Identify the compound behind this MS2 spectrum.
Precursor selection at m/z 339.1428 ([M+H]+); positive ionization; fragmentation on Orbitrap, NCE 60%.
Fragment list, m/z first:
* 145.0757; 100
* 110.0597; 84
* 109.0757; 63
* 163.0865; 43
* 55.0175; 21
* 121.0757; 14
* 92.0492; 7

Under [M+H]+, neutral M equals 339.1428 - 1.0073 = 338.1355 Da.
formula_candidates=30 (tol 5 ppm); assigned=C16H17F3N4O; error=+0.2 ppm; rdbe=9
Product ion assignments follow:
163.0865 C9H11N2O+, loss of C7H7F3N2
145.0757 C9H9N2+, loss of C7H9F3N2O
121.0757 C7H9N2+, loss of C9H9F3N2O
109.0757 C6H9N2+, loss of C10H9F3N2O
92.0492 C6H6N+, loss of C10H12F3N3O
55.0175 C3H3O+, loss of C13H15F3N4
Assign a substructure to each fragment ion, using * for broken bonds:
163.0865 *CCC(=O)Nc1cc(C)ccn1
121.0757 *Cn1nc(*)cc1C1CC1
109.0757 *Nc1cc(C)ccn1
92.0492 *c1cc(C)ccn1
Taken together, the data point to 3-[5-cyclopropyl-3-(trifluoromethyl)-1H-pyrazol-1-yl]-N-(4-methyl-2-pyridinyl)propanamide (C16H17F3N4O; Cc1ccnc(NC(=O)CCn2nc(C(F)(F)F)cc2C2CC2)c1).
